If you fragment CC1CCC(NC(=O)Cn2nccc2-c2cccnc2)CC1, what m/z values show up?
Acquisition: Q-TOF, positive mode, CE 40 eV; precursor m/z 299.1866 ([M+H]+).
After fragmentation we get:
strong (>30%): 158.072 [C9H8N3+] 203.093 [C10H11N4O+] 299.187 [C17H23N4O+]
medium (5-30%): 146.072 [C8H8N3+] 186.067 [C10H8N3O+]
weak (<5%): 130.066 131.062 297.171
Ion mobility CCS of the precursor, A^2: 186.7
